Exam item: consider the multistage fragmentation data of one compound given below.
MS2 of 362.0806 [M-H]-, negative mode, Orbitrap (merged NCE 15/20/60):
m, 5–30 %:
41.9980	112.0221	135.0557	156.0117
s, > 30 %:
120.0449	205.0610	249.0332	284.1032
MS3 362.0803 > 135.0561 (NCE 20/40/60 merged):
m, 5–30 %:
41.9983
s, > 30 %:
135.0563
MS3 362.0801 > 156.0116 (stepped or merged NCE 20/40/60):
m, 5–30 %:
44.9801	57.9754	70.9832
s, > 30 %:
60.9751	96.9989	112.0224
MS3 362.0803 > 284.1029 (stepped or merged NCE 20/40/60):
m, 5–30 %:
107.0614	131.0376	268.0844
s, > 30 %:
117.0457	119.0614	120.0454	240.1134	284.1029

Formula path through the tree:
C16H16N3O5S- -(C9H9NO4S)-> C7H7N2O-
C16H16N3O5S- -(C10H10N2O3)-> C6H6NO2S-
C16H16N3O5S- -(CH2O2S)-> C15H14N3O3-
{"formula": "C16H17N3O5S", "class": "Organoheterocyclic compounds > Lactams > Beta lactams", "name": "cefadroxil", "smiles": "CC1=C(C(=O)O)N2C(=O)C(NC(=O)C(N)c3ccc(O)cc3)C2SC1"}
